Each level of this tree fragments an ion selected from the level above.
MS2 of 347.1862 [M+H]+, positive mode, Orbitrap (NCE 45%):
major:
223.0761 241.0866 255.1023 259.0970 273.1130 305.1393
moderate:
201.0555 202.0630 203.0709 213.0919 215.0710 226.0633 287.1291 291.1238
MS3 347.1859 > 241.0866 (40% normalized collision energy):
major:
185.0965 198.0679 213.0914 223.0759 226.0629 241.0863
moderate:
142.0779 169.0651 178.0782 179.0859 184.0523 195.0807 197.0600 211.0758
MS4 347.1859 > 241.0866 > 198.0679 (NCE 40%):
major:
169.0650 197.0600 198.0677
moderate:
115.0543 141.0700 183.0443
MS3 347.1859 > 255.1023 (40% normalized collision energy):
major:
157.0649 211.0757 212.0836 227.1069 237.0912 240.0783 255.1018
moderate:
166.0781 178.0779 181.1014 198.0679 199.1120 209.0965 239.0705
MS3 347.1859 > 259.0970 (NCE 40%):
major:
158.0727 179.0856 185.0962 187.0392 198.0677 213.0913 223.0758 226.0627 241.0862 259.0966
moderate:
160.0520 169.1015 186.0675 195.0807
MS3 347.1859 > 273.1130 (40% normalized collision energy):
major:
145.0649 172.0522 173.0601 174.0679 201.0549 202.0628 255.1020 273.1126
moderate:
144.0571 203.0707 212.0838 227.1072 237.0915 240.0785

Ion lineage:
C20H27O5+ -(C5H14O2)-> C15H13O3+ -(C2H3O)-> C13H10O2+
C20H27O5+ -(C4H12O2)-> C16H15O3+
C20H27O5+ -(C5H12O)-> C15H15O4+
C20H27O5+ -(C4H10O)-> C16H17O4+
- Assigned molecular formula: C20H26O5
- What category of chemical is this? Phenylpropanoids and polyketides > Coumarins and derivatives
- Deduced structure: C=CC(C)(C)c1cc2cc(CC(O)C(C)(C)O)c(OC)cc2oc1=O
- State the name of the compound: Swietenocoumarin I
